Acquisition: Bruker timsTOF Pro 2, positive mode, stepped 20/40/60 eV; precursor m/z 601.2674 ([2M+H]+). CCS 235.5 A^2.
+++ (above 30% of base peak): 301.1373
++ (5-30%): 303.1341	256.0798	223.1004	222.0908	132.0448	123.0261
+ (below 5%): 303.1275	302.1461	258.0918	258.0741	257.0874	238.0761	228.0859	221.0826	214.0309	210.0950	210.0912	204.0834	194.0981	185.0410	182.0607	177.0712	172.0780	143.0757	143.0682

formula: C17H20N2OS
fragments: 301.1373 C17H21N2OS+, 256.0798 C15H14NOS+, 132.0448 C8H6NO+
smiles: c1ccc(NC(=O)c2sccc2C2CC2)cc1CN(C)C
